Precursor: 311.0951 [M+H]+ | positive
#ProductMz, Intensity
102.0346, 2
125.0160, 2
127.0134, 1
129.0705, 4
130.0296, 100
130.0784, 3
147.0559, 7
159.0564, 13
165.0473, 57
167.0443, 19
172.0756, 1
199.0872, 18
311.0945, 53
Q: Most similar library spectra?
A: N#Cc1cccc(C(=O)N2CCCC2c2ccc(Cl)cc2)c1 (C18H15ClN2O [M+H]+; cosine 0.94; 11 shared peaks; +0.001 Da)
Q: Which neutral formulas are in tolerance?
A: C18H15ClN2O (+1.7 ppm), C13H21ClFO3P (-7.3 ppm), C11H20ClN2O4P (+9.4 ppm); 63 CHNOPSFCl formulas within 10 ppm
Q: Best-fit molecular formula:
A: C18H15ClN2O
Q: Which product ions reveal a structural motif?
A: 125.0160 = chlorobenzyl
Q: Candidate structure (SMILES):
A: N#Cc1ccc(C(=O)N2CCCC2c2ccc(Cl)cc2)cc1
Q: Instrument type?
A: Bruker timsTOF Pro 2
Q: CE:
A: 20 eV
Q: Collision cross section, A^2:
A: 177.1
